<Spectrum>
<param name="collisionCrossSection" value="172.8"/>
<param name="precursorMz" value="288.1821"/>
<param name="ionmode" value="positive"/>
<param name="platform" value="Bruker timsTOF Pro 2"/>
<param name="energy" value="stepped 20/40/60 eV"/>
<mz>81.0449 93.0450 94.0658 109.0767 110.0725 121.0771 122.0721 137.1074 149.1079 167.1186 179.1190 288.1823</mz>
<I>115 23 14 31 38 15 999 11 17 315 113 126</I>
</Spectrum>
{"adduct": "[M+H]+", "candidate_formulas": "C15H21N5O (+0.7 ppm), C10H21F4N5 (+5.3 ppm), C14H25NO5 (+5.4 ppm), C14H26ClN3O (-5.6 ppm), C9H23F2N5O3 (-7.2 ppm); 9 CHNOPSFCl formulas within 10 ppm", "formula": "C15H21N5O", "precursor_ion": "C15H22N5O+", "fragments": "179.1190 C10H15N2O+, 167.1186 C9H15N2O+, 122.0721 C6H8N3+, 110.0725 C5H8N3+, 81.0449 C4H5N2+", "name": "rac-N-{[(2R,3S)-2-(1-ethyl-1H-pyrazol-4-yl)oxolan-3-yl]methyl}-2-methylpyrimidin-4-amine", "smiles": "CCn1cc(C2OCCC2CNc2ccnc(C)n2)cn1"}
